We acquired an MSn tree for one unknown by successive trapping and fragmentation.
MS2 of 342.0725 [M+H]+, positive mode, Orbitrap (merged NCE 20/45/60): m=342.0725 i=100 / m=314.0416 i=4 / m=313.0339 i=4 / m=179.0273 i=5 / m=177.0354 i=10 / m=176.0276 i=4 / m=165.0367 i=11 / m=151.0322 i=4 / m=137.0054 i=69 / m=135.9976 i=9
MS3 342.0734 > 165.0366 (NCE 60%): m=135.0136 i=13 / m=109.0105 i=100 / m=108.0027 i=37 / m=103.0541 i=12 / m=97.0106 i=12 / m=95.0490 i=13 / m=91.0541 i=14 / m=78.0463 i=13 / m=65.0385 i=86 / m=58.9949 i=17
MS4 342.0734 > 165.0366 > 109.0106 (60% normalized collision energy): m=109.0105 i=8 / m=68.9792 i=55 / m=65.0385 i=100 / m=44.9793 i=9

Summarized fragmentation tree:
C17H16N3OS2+ -(C8H7N3S)-> C9H9OS+ -(C3H4O)-> C6H5S+
Provide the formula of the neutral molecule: C17H15N3OS2
Report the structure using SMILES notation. CCSc1ccc(C(=O)Nc2nc(-c3cccnc3)cs2)cc1
Substance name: 4-(ethylthio)-N-(4-(pyridin-3-yl)thiazol-2-yl)benzamide
